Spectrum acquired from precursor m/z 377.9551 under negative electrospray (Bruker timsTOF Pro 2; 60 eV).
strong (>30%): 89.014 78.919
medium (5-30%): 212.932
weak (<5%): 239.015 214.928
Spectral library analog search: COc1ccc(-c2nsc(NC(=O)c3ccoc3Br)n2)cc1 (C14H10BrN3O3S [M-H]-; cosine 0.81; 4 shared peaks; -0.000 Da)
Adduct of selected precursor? [M-H]-
Molecule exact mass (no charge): 378.9626
What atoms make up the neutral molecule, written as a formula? C14H10BrN3O3S
RDBE: 11
Predicted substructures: amide; methoxy; benzene ring; furan; aryl bromide
Molecular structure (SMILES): COc1cccc(-c2nsc(NC(=O)c3ccoc3Br)n2)c1
